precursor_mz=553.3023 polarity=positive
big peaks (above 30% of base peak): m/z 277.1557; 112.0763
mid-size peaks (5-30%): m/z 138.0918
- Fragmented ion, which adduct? [2M+H]+
- Give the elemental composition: C15H20N2O3
- Functional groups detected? amide; lactam; phenol; benzene ring
- Elucidated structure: Cc1ccc(NC(=O)C2CCCCC(=O)N2)c(C)c1O
- Instrument: Bruker timsTOF Pro 2
- CE: stepped 20/40/60 eV
- Collision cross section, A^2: 230.6
